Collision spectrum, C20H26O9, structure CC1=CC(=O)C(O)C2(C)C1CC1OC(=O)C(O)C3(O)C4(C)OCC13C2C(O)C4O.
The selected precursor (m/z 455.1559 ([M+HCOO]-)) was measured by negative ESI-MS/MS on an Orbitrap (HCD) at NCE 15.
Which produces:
- major (over 30%): 391.139 [C20H23O8-]	409.149 [C20H25O9-]
- minor (up to 5%): 44.998 [CHO2-]	455.155
